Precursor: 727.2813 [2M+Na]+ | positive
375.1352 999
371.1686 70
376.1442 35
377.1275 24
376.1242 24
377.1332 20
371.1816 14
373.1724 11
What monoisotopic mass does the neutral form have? 352.1457
Based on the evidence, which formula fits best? C17H24N2O4S
Which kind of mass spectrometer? Bruker timsTOF Pro 2
Energy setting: 20 eV
CCS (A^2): 268.2
